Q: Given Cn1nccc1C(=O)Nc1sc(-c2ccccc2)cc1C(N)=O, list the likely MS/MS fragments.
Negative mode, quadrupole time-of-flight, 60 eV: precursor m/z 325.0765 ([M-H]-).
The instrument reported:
strong (>30%): 140.050 157.012 [C10H5S-] 173.030 [C10H7NS-] 200.017 [C11H6NOS-] 165.046
medium (5-30%): 252.024 171.014 [C10H5NS-] 139.043 141.035 307.066 [C16H11N4OS-] 81.046 [C4H5N2-] 264.037 [C15H8N2OS-]
Collision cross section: 176.6
